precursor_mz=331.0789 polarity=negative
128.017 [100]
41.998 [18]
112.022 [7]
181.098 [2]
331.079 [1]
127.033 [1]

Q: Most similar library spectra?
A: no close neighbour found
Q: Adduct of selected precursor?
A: [M-H]-
Q: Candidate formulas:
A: C12H22ClFO5S (+0.4 ppm), C13H20N2O4S2 (-0.8 ppm), C13H15ClF2N4O2 (+3.1 ppm), C10H21O10P (-3.2 ppm); 41 CHNOPSFCl formulas within 5 ppm
Q: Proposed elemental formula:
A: C13H20N2O4S2
Q: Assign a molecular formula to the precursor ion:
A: C13H19N2O4S2-
Q: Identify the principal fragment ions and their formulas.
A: 128.017 C5H6NOS-; 112.022 C5H6NS-; 41.998 CNO-
Q: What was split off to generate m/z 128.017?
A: C8H13NO3S
Q: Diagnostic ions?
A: 41.998 = cyanate
Q: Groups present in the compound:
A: amide, sulfonamide, thiazole
Q: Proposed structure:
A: Cc1nc(S(=O)(=O)NC(=O)CCC2CCOCC2)sc1C
Q: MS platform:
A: Orbitrap ID-X
Q: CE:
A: 45% (normalized)
